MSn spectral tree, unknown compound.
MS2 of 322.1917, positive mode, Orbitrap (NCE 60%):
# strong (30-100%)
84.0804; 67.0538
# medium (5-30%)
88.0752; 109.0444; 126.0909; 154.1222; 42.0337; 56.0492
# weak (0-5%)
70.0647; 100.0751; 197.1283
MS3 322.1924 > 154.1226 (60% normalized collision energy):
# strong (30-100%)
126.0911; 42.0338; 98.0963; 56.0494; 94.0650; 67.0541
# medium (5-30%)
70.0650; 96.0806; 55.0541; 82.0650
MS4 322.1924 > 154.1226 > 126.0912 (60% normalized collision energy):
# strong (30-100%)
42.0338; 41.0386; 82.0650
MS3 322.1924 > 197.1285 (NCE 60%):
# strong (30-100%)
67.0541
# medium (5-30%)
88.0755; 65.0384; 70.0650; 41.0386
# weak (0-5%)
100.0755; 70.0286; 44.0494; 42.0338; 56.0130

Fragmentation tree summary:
C17H25FN3O2+ -(C8H9FN2O)-> C9H16NO+ -(C2H4)-> C7H12NO+
C17H25FN3O2+ -(C7H8FN)-> C10H17N2O2+
1. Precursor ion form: [M+H]+
2. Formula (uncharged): C17H24FN3O2
3. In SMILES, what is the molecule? O=C(NCc1ccc(F)cc1)NCC1(N2CCOCC2)CCC1
